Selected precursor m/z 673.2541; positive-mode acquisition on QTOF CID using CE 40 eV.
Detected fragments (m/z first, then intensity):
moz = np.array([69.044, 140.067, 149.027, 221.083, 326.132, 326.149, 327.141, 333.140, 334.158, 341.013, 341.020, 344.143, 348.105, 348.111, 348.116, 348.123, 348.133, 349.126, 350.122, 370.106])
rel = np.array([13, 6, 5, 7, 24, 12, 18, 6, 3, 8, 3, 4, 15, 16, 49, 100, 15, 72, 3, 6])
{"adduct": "[2M+Na]+", "formula": "C19H19NO4", "groups": "carboxylic acid; amide; benzene ring; morpholine", "smiles": "O=C(O)c1cccc(C(=O)N2CCOC(Cc3ccccc3)C2)c1"}
